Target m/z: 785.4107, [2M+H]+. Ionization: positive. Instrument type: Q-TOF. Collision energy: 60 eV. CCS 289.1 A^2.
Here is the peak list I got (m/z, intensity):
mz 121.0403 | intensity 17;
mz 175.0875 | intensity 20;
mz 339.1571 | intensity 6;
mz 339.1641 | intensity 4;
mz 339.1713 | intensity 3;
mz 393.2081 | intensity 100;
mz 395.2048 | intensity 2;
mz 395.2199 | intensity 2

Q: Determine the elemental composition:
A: C23H25FN4O
Q: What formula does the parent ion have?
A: C46H51F2N8O2+
Q: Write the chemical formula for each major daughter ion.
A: 393.2081 C23H26FN4O+
